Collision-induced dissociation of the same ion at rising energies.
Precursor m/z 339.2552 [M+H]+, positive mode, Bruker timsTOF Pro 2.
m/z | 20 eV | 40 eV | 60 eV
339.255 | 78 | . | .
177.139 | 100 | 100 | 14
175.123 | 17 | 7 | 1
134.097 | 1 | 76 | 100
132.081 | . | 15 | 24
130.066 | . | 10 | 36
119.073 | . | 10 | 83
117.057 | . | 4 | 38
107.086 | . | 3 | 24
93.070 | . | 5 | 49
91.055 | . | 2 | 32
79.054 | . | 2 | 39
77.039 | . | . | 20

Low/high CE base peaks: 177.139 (C11H17N2+) / 134.097 (C9H12N+).
Formula: C21H30N4
Smiles: C1(CN(C)Cc2cccc(C(C)C)n2)CCN(C)C1c1cccnc1
